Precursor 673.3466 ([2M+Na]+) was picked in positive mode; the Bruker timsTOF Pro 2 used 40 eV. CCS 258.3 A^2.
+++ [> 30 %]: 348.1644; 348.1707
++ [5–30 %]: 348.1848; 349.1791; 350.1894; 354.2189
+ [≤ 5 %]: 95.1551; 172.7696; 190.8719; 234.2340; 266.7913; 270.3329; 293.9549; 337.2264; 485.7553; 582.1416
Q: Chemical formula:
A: C19H23N3O2
